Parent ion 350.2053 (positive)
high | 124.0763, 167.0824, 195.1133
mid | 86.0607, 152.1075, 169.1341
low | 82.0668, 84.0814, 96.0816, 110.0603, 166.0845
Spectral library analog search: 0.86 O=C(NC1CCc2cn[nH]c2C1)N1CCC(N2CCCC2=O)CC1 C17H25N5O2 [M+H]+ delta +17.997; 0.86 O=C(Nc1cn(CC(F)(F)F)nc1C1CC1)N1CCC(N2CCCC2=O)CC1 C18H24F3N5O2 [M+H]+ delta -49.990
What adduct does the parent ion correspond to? [M+H]+
Formula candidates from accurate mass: C16H26F3N3O2 (+0.9 ppm), C11H24FN9O3 (-1.7 ppm), C22H24FN3 (+7.4 ppm); 29 CHNOPSFCl formulas within 10 ppm
Determine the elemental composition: C16H26F3N3O2
Going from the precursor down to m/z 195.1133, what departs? C6H12F3N
Suggested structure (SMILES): C(C)C(C)C(NC(=O)N1CCC(N2CCCC2=O)CC1)C(F)(F)F
Which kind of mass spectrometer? Bruker timsTOF Pro 2
Collision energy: 40 eV
Collision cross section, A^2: 176.4
